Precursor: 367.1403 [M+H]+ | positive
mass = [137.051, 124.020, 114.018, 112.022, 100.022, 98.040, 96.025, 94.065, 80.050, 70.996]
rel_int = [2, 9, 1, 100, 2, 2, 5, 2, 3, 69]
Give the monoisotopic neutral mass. 366.1326
Possible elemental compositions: C17H20F2N4OS (+1.2 ppm), C17H15FN8O (-6.2 ppm), C17H28Cl2O4 (-9.4 ppm); 98 CHNOPSFCl formulas within 10 ppm
Predicted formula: C17H20F2N4OS
Q: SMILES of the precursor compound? N(C)(CC1CC(F)CN1Cc1csc(C)n1)C(=O)c1ccncc1F
Which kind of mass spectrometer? Bruker timsTOF Pro 2
Energy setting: 60 eV
CCS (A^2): 181.6
